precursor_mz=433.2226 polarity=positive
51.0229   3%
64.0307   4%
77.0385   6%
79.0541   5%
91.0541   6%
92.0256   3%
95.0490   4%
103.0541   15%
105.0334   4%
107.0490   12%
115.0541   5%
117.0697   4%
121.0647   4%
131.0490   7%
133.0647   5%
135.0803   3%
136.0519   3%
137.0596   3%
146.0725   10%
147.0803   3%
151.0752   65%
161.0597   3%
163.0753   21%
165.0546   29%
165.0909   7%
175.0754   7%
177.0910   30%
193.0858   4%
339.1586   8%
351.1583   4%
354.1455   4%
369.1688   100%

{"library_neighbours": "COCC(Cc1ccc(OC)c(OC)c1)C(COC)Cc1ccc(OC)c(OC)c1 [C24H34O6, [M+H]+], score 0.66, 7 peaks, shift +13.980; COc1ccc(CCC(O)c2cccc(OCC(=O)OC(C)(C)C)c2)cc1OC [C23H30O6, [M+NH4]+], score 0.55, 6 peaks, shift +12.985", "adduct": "[M+H]+", "formula": "C24H32O7", "precursor_ion": "C24H33O7+", "fragments": "369.1688 C22H25O5+; 177.0910 C11H13O2+; 151.0752 C9H11O2+", "class": "Dibenzylbutane lignans", "np_class": "Shikimates and Phenylpropanoids / Lignans / Dibenzylbutane lignans", "name": "Niranthin", "smiles": "COCC(Cc1ccc(OC)c(OC)c1)C(COC)Cc1cc(OC)c2c(c1)OCO2", "main_family": "Phyllanthaceae", "instrument": "Orbitrap ID-X, MSn scans merged into one pseudo-MS2", "collision_energy": "merged NCE 15/20/40/60"}
